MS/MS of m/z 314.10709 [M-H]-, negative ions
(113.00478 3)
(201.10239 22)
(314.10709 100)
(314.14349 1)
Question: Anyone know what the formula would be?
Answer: C15H17N5OS
Question: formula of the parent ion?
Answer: C15H16N5OS-
Question: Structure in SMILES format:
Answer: Cc1cc(-c2nn3c(C)nnc3s2)ccc1NC(=O)C(C)C
Question: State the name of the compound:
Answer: 2-methyl-N-[2-methyl-4-(3-methyl[1,2,4]triazolo[3,4-b][1,3,4]thiadiazol-6-yl)phenyl]propanamide
Question: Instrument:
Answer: Orbitrap ID-X
Question: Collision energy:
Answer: NCE 20%
